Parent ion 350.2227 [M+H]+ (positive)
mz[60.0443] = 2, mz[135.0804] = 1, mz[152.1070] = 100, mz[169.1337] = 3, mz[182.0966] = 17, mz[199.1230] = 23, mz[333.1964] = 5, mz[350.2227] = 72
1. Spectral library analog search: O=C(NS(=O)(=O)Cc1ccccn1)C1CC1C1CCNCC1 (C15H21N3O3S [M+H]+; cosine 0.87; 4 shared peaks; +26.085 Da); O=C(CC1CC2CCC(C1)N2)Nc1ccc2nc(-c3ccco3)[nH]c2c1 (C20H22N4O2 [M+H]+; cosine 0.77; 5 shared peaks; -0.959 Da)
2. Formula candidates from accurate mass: C22H27N3O (0.0 ppm), C14H31N5O3S (+1.9 ppm), C19H28FN3O2 (-3.2 ppm), C17H27F4N3 (+3.8 ppm), C20H32NO2P (-4.7 ppm); 10 CHNOPSFCl formulas within 5 ppm
3. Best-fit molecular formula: C22H27N3O
4. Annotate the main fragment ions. 199.1230 C13H15N2+; 182.0966 C13H12N+; 152.1070 C9H14NO+
5. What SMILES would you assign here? CC(NC(=O)CC1CC2CCC(C1)N2)c1ccc(-c2ccncc2)cc1
6. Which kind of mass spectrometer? Orbitrap ID-X
7. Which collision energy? 20% (normalized)
